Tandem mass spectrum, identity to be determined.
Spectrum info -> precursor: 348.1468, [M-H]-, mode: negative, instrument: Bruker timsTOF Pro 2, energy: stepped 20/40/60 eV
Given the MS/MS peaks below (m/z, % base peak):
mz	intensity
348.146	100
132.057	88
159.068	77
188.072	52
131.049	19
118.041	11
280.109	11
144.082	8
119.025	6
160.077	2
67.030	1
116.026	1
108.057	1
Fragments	188.072 C11H10NO2-; 159.068 C8H7N4-; 132.057 C7H6N3-; 131.049 C9H7O-; 118.041 C6H4N3-
Formula	C19H19N5O2
Smiles	Cc1cc(C)cc(C(=O)NCC(=O)Nc2cccnc2-n2cccn2)c1
